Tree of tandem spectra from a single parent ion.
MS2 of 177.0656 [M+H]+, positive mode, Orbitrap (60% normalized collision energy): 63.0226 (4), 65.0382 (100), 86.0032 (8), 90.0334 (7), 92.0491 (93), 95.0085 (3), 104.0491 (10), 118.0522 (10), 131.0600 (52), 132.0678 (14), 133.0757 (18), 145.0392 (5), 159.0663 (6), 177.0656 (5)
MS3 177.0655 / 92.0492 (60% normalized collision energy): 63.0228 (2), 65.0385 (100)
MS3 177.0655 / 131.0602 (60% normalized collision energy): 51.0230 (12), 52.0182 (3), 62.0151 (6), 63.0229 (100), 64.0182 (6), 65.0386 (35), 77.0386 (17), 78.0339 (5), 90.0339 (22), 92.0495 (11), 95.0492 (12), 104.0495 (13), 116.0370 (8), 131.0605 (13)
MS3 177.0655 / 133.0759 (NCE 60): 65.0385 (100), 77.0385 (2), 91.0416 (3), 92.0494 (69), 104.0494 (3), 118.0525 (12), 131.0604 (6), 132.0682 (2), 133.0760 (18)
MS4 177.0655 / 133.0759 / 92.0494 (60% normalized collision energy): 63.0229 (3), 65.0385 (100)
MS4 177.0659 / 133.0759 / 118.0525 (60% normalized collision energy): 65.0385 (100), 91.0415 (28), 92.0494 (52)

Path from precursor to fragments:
C9H9N2O2+, minus CH2O2 gives C8H7N2+
C9H9N2O2+, minus CO2 gives C8H9N2+, minus C2H3N gives C6H6N+
C9H9N2O2+, minus CO2 gives C8H9N2+, minus CH3 gives C7H6N2+
- What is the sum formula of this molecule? C9H8N2O2
- Give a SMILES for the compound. Cn1cnc2cc(C(=O)O)ccc21
